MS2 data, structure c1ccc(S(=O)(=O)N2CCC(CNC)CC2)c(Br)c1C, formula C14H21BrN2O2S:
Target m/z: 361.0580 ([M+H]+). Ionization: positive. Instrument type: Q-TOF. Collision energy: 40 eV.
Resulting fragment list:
{"data": [[330.016,0.293,"C13H17BrNO2S+"],[232.926,0.279,"C7H6BrO2S+"],[196.972,0.072],[168.965,1.000,"C7H6Br+"],[97.089,0.078,"C6H11N+"],[96.082,0.076,"C6H10N+"],[90.047,0.029,"C7H6+"],[85.089,0.024,"C5H11N+"],[84.081,0.047,"C5H10N+"]]}
Ion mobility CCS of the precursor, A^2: 167.8
